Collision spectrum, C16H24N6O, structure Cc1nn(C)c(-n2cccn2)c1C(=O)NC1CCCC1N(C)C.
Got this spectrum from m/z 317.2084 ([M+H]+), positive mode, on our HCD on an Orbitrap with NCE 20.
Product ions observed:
137.0705 [8] C7H9N2O+
189.0770 [11] C9H9N4O+
272.1504 [100] C14H18N5O+
317.2080 [42] C16H25N6O+
